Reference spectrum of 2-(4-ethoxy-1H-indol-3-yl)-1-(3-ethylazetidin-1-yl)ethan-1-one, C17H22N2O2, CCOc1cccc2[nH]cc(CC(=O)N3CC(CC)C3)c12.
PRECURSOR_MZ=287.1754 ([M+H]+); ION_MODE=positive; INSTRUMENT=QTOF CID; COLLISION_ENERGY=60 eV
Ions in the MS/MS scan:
s [>30%] | 117.058 / 118.066 / 130.066 / 131.073 / 146.061
m [5-30%] | 77.040 / 90.048 / 91.056 / 103.055 / 128.050 / 128.062 / 129.070 / 145.053 / 146.097 / 159.069
w [<5%] | 86.097 / 116.051 / 127.055 / 129.058 / 156.082
